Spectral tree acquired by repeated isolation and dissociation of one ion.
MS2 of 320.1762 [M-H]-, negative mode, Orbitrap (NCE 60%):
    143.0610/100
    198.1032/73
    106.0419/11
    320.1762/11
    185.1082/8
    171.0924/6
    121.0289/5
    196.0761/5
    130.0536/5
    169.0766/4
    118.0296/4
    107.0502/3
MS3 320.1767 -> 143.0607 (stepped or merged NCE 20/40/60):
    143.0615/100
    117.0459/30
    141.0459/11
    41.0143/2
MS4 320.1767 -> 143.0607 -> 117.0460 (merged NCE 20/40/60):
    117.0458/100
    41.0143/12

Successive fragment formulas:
C20H22N3O- -(C11H15NO)-> C9H7N2- -(C2H2)-> C7H5N2-
1. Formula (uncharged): C20H23N3O
2. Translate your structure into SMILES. COc1ccc(CN2CCCC(c3nc4ccccc4[nH]3)C2)cc1
